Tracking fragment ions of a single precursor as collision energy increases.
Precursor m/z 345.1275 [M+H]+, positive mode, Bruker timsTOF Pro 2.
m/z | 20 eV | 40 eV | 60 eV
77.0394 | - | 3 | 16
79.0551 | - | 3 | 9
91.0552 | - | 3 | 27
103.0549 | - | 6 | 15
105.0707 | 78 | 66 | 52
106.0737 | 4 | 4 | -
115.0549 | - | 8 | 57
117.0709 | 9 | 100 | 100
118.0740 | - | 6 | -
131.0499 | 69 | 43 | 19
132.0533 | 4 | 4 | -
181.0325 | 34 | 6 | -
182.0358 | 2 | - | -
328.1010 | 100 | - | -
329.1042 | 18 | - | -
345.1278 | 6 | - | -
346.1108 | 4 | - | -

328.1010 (C18H18NO3S+) rules the low-energy spectrum, and 117.0709 (C9H9+) rules the high-energy one.
Which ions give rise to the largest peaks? 328.1010 C18H18NO3S+, 181.0325 C9H9O2S+, 131.0499 C9H7O+, 117.0709 C9H9+, 115.0549 C9H7+, 105.0707 C8H9+, 103.0549 C8H7+, 91.0552 C7H7+
Formula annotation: C18H20N2O3S
Which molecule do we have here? 2-[4-(aminomethyl)phenyl]-N-(2,2-dioxo-3,4-dihydro-1H-2lambda6-benzothiopyran-4-yl)acetamide
Output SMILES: c1(CC(=O)NC2CS(=O)(=O)Cc3ccccc32)ccc(CN)cc1
